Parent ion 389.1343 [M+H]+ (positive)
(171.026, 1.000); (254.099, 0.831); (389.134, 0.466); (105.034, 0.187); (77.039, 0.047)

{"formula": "C17H22F2N2O4S", "fragments": "254.099 C13H14F2NO2+, 171.026 C8H5F2O2+, 105.034 C7H5O+, 77.039 C6H5+", "groups": "sulfone; tertiary amine; benzene ring; piperidine", "smiles": "N1(C2CCN(Cc3cccc4c3OC(F)(F)O4)CC2)CCS(=O)(=O)CC1", "name": "4-{1-[(2,2-difluoro-1,3-dioxaindan-4-yl)methyl]piperidin-4-yl}-1lambda6-thiomorpholine-1,1-dione", "instrument": "Bruker timsTOF Pro 2", "collision_energy": "stepped 20/40/60 eV", "ccs": "182.8"}
